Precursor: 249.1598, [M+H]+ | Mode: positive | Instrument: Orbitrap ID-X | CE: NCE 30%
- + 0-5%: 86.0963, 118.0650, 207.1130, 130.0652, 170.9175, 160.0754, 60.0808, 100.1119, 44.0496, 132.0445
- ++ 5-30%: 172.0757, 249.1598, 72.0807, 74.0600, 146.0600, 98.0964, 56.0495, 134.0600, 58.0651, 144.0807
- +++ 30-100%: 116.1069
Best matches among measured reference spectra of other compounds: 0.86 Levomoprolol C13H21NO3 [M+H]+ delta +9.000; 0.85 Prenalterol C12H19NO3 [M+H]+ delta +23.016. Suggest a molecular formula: C14H20N2O2. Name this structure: pindolol. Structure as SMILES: c1cc(OCC(O)CNC(C)C)c2cc[nH]c2c1.
